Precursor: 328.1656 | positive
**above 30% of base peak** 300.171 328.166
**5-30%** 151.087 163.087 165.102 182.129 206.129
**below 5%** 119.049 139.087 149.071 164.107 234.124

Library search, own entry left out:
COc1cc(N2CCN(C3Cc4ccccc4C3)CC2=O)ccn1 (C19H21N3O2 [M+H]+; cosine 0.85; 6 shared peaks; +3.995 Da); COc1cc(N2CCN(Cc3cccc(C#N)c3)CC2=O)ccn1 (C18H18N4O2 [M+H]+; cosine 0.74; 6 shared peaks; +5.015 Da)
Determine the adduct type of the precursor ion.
[M+H]+
What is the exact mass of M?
327.1583
Predicted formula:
C18H21N3O3
Unsaturation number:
10
Can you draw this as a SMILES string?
COc1cc(N2CCN(CCOc3ccccc3)CC2=O)ccn1
Instrument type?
Orbitrap ID-X
Collision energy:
NCE 20%
